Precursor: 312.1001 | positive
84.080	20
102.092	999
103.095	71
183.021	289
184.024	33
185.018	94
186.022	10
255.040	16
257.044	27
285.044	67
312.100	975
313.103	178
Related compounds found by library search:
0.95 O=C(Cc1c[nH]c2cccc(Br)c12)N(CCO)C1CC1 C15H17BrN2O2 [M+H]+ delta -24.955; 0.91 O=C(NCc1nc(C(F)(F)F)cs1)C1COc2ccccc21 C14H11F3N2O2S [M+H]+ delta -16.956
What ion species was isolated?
[M+H]+
Assigned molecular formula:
C15H18ClNO4
What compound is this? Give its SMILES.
CC1CN(C(=O)Cc2cc(Cl)c3c(c2)OCCO3)CCO1
Instrument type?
Bruker timsTOF Pro 2
CE:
20 eV
Collision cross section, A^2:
173.6
